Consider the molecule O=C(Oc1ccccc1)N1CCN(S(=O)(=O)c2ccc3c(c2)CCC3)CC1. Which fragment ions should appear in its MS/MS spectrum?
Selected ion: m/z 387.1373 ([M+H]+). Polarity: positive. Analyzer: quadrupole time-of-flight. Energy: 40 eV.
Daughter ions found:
<x>117.0702 181.0324 115.0544 145.0750 91.0541 293.0950 165.0372</x>
<relInt>1000 238 108 102 38 33 29</relInt>
<ann>"C9H9+" "C9H9O2S+" "C9H7+" "C9H9N2+" "C7H7+" "C14H17N2O3S+" "C9H9OS+"</ann>
